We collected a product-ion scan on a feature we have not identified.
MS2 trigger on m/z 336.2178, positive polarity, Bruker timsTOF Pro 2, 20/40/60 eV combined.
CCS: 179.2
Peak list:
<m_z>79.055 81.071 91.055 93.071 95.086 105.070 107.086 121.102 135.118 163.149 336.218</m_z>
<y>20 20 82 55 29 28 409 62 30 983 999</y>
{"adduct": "[M+H]+", "neutral_mass": "335.2097", "precursor_ion": "C19H30NO4+", "fragments": "163.149 C12H19+; 121.102 C9H13+; 107.086 C8H11+", "formula": "C19H29NO4", "rdbe": "6", "groups": "carboxylic acid; amide; alcohol; piperidine", "smiles": "CC12CC3CC(C)(C1)CC(C(=O)N1CCC(O)(C(=O)O)CC1)(C3)C2"}
